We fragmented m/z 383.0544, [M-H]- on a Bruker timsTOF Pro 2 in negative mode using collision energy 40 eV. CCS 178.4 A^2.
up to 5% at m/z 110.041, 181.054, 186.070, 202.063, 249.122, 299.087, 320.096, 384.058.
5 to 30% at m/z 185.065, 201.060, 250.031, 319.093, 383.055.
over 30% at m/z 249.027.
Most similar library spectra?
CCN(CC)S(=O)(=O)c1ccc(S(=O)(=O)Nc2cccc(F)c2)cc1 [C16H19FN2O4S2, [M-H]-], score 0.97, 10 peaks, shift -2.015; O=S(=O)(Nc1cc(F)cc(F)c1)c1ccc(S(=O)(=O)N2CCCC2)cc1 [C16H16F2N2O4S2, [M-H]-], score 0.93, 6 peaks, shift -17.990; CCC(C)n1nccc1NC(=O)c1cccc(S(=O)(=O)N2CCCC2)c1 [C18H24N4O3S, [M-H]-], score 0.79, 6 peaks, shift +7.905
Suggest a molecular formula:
C16H17FN2O4S2
Which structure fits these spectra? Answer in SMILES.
O=S(=O)(Nc1cccc(F)c1)c1ccc(S(=O)(=O)N2CCCC2)cc1
